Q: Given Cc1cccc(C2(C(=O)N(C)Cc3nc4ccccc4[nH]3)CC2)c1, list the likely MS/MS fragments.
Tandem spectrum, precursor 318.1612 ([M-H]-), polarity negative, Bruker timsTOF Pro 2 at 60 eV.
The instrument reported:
116.0484 3, 117.0459 84, 130.0538 100, 131.0616 13, 131.0873 3, 142.0418 16, 144.0577 2, 160.0856 7.
